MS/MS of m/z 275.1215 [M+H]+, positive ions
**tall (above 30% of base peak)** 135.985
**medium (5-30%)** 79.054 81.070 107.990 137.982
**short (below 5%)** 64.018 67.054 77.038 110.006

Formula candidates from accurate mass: C15H18N2OS (+0.9 ppm), C9H21Cl2FN4 (+5.4 ppm), C14H23ClOS (-5.8 ppm), C6H17F2N6O2P (+8.6 ppm); 26 CHNOPSFCl formulas within 10 ppm
State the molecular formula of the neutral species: C15H18N2OS
Fragment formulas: 135.985 C6H2NOS+; 107.990 C5H2NS+; 81.070 C6H9+
Please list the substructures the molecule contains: amide; nitrile; pyrrolidine; thiophene
Output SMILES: N#Cc1ccsc1C(=O)N1CCC2(CCCCC2)C1
Instrument: Bruker timsTOF Pro 2
Energy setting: 60 eV
CCS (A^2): 163.4
